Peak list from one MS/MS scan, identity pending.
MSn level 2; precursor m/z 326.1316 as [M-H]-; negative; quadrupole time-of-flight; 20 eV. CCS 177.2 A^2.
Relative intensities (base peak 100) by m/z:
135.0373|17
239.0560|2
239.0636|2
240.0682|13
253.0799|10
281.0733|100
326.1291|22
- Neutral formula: C18H18FN3O2
- Propose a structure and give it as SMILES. C(Oc1cccc(CNc2ccc(F)cc2C#N)c1)C(=O)N(C)C
